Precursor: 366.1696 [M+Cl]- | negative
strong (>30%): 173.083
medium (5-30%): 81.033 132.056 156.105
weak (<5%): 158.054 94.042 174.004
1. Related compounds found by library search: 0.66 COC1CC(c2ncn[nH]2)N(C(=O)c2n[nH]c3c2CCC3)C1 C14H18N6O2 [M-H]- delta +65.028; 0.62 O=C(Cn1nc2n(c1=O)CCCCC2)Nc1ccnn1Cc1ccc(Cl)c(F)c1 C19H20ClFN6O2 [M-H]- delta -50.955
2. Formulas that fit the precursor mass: C17H25N5O2 (-1.9 ppm), C15H24F3N5 (+5.5 ppm), C11H27F2N5O4 (-8.8 ppm); 17 CHNOPSFCl formulas within 10 ppm
3. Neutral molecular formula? C17H25N5O2
4. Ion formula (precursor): C17H25ClN5O2-
5. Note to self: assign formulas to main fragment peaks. 173.083 C9H9N4-, 156.105 C8H14NO2-, 81.033 C5H5O-
6. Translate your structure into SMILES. CCC(C)C(C)(O)CNC(=O)Nc1ccnn1Cc1ccccn1
7. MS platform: Bruker timsTOF Pro 2
8. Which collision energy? 40 eV
9. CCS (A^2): 264.1
